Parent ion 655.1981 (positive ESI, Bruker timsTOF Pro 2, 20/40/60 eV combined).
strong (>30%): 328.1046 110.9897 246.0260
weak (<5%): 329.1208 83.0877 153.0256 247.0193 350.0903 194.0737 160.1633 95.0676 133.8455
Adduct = [2M+H]+
Fragments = 328.1046 C15H22NO3S2+; 246.0260 C9H12NO3S2+; 110.9897 C5H3OS+
Formula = C15H21NO3S2
Smiles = N(C(=O)c1ccsc1)(C1CCCCC1)C1CCS(=O)(=O)C1
Name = N-cyclohexyl-N-(1,1-dioxo-1lambda6-thiolan-3-yl)thiophene-3-carboxamide
